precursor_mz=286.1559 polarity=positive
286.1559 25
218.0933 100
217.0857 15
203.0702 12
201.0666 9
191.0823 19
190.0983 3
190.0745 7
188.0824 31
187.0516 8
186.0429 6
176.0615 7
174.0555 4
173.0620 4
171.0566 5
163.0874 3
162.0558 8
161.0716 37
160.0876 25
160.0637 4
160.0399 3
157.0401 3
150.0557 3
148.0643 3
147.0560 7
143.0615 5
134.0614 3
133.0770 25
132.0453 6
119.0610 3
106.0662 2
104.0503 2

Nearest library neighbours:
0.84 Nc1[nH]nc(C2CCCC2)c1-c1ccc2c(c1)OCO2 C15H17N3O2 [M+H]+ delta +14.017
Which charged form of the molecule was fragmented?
[M+H]+
Neutral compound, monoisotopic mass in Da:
285.1477
Formulas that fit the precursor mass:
C7H21FN7O2P (+2.8 ppm), C16H19N3O2 (+3.1 ppm), C11H20ClN7 (+6.1 ppm), C12H25ClFNO3 (-7.3 ppm); 20 CHNOPSFCl formulas within 10 ppm
From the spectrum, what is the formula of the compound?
C16H19N3O2
Fragment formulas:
218.0933 C11H12N3O2+, 217.0857 C11H11N3O2+, 188.0824 C10H10N3O+, 160.0876 C9H10N3+, 133.0770 C8H9N2+
functional_groups:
benzene ring; pyrazole
In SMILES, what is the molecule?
Cn1[nH]c(C2CCCC2)c(-c2ccc3c(c2)OCO3)c1=N
Instrument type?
Bruker timsTOF Pro 2
Energy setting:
40 eV
Collision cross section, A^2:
171.7
